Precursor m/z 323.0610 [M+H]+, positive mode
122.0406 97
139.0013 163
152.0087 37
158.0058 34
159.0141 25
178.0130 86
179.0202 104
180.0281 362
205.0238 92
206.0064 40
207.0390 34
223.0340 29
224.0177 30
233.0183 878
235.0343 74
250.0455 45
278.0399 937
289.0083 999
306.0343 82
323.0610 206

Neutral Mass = 322.0536
Formula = C13H11FN4O3S
Precursor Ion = C13H12FN4O3S+
Rdbe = 10
Smiles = NC(=O)C(NC(=O)c1cnc(-c2ccccc2F)s1)C(N)=O
Name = 2-{[2-(2-fluorophenyl)-1,3-thiazol-5-yl]formamido}propanediamide
Instrument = Bruker timsTOF Pro 2
Collision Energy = 20/40/60 eV combined
Ccs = 172.8
